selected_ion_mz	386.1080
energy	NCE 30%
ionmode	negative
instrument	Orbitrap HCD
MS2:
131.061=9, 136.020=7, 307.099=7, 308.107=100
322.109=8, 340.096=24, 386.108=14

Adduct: [M-H]-
Formula: C18H18FN5O2S
Fragments: 308.107 C17H13FN4O-; 307.099 C17H12FN4O-
Smiles: n1cnc(Nc2cccc(CS(C)(=N)=O)c2)nc1-c1ccc(F)cc1OC
Name: Atuveciclib
